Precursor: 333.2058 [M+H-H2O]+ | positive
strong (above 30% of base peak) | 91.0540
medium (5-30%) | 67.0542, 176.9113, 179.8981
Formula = C20H30O5
Fragments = 91.0540 C7H7+; 67.0542 C5H7+
Np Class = Terpenoids / Diterpenoids
Smiles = C=C1C(=O)C23C(O)CC4C(C)(C)CCC(O)C4(CO)C2CCC1C3O
Name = kamebakaurin
Main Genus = Isodon
Instrument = Orbitrap ID-X
Collision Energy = NCE 60%
